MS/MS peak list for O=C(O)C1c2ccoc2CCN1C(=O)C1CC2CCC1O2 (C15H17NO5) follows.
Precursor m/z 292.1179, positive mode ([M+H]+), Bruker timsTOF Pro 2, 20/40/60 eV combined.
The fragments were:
77.0400 19
79.0556 41
81.0350 21
97.0659 28
122.0609 37
125.0606 33
139.0396 19
166.0507 7
168.0665 100
246.1136 12
292.1192 84
Ion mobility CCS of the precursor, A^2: 162.4
